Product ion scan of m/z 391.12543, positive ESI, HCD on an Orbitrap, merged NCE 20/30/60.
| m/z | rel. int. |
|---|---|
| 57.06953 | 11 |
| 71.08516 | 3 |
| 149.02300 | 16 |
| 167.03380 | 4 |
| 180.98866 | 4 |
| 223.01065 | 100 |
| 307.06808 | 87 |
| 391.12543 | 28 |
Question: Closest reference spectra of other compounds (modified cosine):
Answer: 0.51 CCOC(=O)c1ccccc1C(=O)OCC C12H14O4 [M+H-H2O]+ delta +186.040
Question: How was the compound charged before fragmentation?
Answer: [M+H]+
Question: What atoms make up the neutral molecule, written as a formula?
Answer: C18H22N4O2S2
Question: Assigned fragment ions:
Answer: 307.06808 C13H15N4OS2+; 223.01065 C8H7N4S2+; 57.06953 C4H9+
Question: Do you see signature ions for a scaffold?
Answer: 57.06953 = butyl cation
Question: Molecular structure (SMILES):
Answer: CC(C)CC(=O)Nc1nc2cc3sc(NC(=O)CC(C)C)nc3cc2s1
